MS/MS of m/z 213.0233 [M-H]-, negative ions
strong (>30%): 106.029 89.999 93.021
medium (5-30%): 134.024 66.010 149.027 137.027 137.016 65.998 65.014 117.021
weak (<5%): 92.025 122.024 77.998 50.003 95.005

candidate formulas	C7H4F2N4O2 (+1.6 ppm), C9H10O4S (+2.8 ppm), C12H7ClN2 (+3.7 ppm), C11H12Cl2 (-4.8 ppm); 9 CHNOPSFCl formulas within 5 ppm
formula	C7H4F2N4O2
fragments	149.027 C6H2FN4-, 134.024 C5H2N4O-, 117.021 C5HN4-
smiles	O=C(O)c1cnc2ncnn2c1C(F)F
instrument	Orbitrap ID-X
collision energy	NCE 60
